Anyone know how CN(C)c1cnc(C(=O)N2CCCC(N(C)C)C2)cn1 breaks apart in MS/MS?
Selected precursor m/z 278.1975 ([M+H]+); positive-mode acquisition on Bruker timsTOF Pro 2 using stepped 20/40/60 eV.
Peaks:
95.061 999 C5H7N2+
150.067 954 C7H8N3O+
233.140 875 C12H17N4O+
278.198 374 C14H24N5O+
80.037 363 C4H4N2+
122.072 250 C6H8N3+
179.094 34 C8H11N4O+
84.081 33 C5H10N+
CCS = 167.1
